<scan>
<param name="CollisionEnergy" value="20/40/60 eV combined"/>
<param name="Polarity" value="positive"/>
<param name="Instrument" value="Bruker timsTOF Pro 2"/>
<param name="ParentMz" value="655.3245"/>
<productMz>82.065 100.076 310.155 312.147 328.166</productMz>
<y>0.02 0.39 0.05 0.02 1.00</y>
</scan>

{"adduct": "[2M+H]+", "formula": "C18H21N3O3", "precursor_ion": "C36H43N6O6+", "fragments": "328.166 C18H22N3O3+; 310.155 C18H20N3O2+; 100.076 C5H10NO+", "name": "N-(2,3-dihydro-1H-inden-2-yl)-2-[(3-hydroxypyrrolidin-1-yl)methyl]-1,3-oxazole-4-carboxamide", "smiles": "O=C(NC1Cc2ccccc2C1)c1coc(CN2CCC(O)C2)n1"}
